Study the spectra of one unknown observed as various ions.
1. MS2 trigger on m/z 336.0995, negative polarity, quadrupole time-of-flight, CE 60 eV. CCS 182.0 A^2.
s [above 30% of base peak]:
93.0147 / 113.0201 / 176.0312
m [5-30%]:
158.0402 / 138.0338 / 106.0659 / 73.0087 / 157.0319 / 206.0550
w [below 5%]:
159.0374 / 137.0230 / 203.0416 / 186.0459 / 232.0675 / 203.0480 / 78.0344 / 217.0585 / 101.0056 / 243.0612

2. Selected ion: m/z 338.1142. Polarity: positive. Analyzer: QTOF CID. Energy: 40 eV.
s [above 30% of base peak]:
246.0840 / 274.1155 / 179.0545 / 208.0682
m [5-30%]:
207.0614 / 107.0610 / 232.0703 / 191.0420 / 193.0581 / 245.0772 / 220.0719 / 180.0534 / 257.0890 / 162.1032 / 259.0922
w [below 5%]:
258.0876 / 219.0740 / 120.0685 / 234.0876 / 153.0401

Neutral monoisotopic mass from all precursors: 337.1068 from 336.0995 as [M-H]-; 337.1069 from 338.1142 as [M+H]+.
1. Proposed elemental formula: C16H17F2N3OS
2. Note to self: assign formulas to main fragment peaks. from the [M-H]- precursor, 206.0550 C10H6F2N3-, 176.0312 C10H4F2N-, 113.0201 C6H3F2-, 93.0147 C6H2F-, 73.0087 C6H-
3. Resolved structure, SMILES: CS(=O)C1(CNc2ccc(-c3c(F)cccc3F)nn2)CCC1
